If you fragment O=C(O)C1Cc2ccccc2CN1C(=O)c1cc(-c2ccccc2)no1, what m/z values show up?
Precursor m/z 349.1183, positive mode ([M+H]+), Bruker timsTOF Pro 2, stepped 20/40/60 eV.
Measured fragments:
[77.039,31] [89.039,5] [105.071,11] [116.050,22] [130.066,10] [132.081,14] [144.045,100] [303.113,93]
